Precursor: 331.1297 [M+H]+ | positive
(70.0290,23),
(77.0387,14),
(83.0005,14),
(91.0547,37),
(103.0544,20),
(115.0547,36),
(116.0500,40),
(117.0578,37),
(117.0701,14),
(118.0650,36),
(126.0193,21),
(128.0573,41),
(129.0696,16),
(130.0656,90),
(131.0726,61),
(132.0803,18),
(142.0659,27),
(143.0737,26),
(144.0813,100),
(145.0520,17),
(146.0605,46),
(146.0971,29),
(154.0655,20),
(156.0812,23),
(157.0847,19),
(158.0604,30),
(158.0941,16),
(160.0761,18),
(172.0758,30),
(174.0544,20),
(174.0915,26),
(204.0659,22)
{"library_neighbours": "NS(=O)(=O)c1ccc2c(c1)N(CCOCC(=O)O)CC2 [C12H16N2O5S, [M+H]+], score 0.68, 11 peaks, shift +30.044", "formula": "C17H18N2O5", "diagnostic_ions": "91.0547 = benzyl/tropylium", "smiles": "COC(=O)c1cc(C)c2c(c1)CCCN2C(=O)c1cc(OC)no1", "instrument": "Bruker timsTOF Pro 2", "collision_energy": "60 eV", "ccs": "177.4"}
